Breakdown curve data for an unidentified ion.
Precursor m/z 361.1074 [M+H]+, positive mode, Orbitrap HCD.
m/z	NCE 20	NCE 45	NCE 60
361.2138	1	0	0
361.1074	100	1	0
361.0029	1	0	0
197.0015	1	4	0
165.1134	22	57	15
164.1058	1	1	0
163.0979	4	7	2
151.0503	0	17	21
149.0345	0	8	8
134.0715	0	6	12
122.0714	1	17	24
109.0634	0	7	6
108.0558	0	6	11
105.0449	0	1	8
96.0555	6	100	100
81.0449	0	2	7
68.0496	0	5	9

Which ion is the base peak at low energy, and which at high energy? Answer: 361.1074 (C15H17N6O3S+) and 96.0555 (C4H6N3+), respectively.
Fragment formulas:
165.1134 C8H13N4+; 134.0715 C7H8N3+; 122.0714 C6H8N3+; 108.0558 C5H6N3+; 96.0555 C4H6N3+
Assigned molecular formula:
C15H16N6O3S
Annotated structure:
O=c1[nH]c2ccc(S(=O)(=O)N3CCN(c4cccnn4)CC3)cc2[nH]1
